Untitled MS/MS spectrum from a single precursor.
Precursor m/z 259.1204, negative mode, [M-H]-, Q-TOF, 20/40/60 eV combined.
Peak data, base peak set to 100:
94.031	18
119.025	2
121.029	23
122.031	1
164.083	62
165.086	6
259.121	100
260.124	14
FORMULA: C13H16N4O2
SMILES: n1[nH]c(NC(=O)c2cncc(O)c2)cc1CCCC
